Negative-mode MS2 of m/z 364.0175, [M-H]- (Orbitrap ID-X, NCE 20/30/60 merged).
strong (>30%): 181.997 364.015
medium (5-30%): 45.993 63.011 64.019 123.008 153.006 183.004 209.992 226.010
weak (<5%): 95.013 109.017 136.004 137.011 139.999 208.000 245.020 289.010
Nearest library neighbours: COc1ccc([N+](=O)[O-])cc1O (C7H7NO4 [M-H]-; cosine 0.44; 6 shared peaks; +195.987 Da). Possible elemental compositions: C12H7N5O9 (+1.1 ppm), C15H9ClF5NO2 (+1.6 ppm), C13H9ClFN7OS (-3.9 ppm), C18H8ClF4NO (+4.7 ppm); 73 CHNOPSFCl formulas within 5 ppm. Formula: C12H7N5O9. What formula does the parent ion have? C12H6N5O9-. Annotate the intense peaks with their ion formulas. 226.010 C7H4N3O6-, 183.004 C6H3N2O5-, 181.997 C6H2N2O5-, 123.008 C6H3O3-, 45.993 NO2-. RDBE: 12. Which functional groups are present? amide, phenol, nitro, benzene ring, furan. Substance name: Nifursol. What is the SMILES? O=C(NN=Cc1ccc([N+](=O)[O-])o1)c1cc([N+](=O)[O-])cc([N+](=O)[O-])c1O.
